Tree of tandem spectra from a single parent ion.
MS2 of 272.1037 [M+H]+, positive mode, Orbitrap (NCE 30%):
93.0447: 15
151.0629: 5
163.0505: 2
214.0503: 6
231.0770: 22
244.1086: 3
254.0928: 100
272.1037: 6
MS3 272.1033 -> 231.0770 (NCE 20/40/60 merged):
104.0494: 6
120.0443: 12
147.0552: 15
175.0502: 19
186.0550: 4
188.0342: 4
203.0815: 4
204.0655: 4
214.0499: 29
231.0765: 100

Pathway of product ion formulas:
C14H14N3O3+ -(C2H3N)-> C12H11N2O3+
Which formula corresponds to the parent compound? C14H13N3O3. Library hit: N-(2,3-dihydro-1,4-benzodioxin-6-yl)-2-methylpyrimidine-4-carboxamide. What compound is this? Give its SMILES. Cc1nccc(C(=O)Nc2ccc3c(c2)OCCO3)n1.
